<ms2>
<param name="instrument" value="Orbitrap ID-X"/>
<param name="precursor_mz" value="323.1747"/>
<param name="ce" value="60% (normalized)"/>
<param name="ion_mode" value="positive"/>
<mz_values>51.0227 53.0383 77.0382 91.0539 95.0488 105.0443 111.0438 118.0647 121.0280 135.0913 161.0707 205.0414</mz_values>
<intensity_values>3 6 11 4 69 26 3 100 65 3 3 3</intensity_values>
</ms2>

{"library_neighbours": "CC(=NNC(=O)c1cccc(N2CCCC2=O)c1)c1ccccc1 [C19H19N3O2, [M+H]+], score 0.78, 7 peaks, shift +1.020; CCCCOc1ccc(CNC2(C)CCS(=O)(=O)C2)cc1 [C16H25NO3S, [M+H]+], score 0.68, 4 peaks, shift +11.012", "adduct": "[M+H]+", "candidate_formulas": "C15H23ClN6 (+0.5 ppm), C20H22N2O2 (-2.2 ppm), C13H19FN8O (+2.6 ppm), C13H27FN4S2 (+4.1 ppm), C14H27ClN2O4 (+4.6 ppm); 13 CHNOPSFCl formulas within 5 ppm", "formula": "C20H22N2O2", "fragments": "161.0707 C9H9N2O+, 135.0913 C8H11N2+, 121.0280 C7H5O2+, 118.0647 C8H8N+, 95.0488 C6H7O+, 91.0539 C7H7+, 77.0382 C6H5+, 53.0383 C4H5+", "diagnostic_ions": "77.0382 = phenyl", "groups": "amide; benzene ring", "smiles": "N(N=C(C)c1ccccc1)C(=O)c1ccc(OC2CCCC2)cc1"}
